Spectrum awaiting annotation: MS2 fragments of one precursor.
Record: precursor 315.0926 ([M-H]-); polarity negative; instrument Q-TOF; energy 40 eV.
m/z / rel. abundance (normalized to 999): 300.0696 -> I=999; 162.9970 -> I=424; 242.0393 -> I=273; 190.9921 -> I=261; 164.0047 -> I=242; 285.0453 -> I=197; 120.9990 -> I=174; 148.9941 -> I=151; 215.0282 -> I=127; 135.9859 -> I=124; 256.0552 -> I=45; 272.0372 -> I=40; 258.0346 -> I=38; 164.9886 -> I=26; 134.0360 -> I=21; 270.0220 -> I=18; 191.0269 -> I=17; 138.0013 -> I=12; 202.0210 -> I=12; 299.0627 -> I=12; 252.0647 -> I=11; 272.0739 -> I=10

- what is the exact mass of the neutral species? 316.0994
- Calculated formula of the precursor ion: C15H15N4O2S-
- What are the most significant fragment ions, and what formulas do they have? 300.0696 C14H12N4O2S-, 285.0453 C13H9N4O2S-, 256.0552 C13H10N3OS-, 242.0393 C12H8N3OS-, 190.9921 C8H3N2O2S-, 164.0047 C7H4N2OS-, 162.9970 C7H3N2OS-, 120.9990 C6H3NS-
- Fragment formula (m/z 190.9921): C8H3N2O2S-
- Precursor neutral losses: CH3 (a methyl radical) to 300.0696
- Elemental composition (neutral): C15H16N4O2S
- rdbe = 10
- Please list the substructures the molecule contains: amide; methoxy; benzene ring; pyrazole; thiazole
- Structure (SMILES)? CCn1nc(C)cc1C(=O)Nc1nc2ccc(OC)cc2s1
